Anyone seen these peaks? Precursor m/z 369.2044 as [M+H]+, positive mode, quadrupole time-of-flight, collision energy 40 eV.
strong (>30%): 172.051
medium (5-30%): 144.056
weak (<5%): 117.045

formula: C19H24N6O2
smiles: c1(-c2ncn[nH]2)ccc(C(=O)N2CCN3C(=O)N(CC(C)C)CC3C2)cc1
